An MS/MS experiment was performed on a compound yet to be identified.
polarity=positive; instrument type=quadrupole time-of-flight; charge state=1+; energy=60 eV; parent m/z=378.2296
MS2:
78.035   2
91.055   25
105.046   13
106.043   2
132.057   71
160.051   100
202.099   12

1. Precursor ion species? [M+H]+
2. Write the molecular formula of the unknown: C22H27N5O
3. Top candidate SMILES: Cc1nc2c(cnn2C(C)C)cc1C(=O)NC1CCN(Cc2ccccc2)C1
